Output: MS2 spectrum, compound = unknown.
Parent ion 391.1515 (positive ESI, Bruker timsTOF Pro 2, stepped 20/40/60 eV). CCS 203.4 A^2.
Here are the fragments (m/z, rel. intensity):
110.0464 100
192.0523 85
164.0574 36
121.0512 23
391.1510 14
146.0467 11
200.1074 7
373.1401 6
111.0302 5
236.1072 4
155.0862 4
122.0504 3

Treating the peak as [M+H]+ leaves a neutral of 391.1515 - 1.0073 = 390.1442 Da.
137 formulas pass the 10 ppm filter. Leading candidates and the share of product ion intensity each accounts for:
C20H18N6O3 +0.5 ppm, 99%
C20H26N2O2S2 +1.7 ppm, 100%
C12H22N8O5S +2.1 ppm, 100%
C17H19FN6O4 -2.5 ppm, 100%
C15H19ClN10O +2.7 ppm, 100%
Candidate C20H18N6O3 preferred (+0.5 ppm, RDBE 15); candidates such as C20H26N2O2S2 achieve the same coverage only with more heteroatom kinds.
Interpreting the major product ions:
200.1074 C13H14NO+, loss of C7H5N5O2
192.0523 C7H6N5O2+, loss of C13H13NO
164.0574 C6H6N5O+, loss of C14H13NO2
146.0467 C6H4N5+, loss of C14H15NO3
110.0464 C3H4N5+, loss of C17H15NO3
Assign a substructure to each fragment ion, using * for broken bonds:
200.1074 *Nc1cccc(Oc2cccc(C)c2)c1
192.0523 *C(=O)CCc1nc(-c2nnc[nH]2)no1
164.0574 *CCc1nc(-c2nnc[nH]2)no1
Verdict: Cc1cccc(Oc2cccc(NC(=O)CCc3nc(-c4nnc[nH]4)no3)c2)c1 (formula C20H18N6O3).
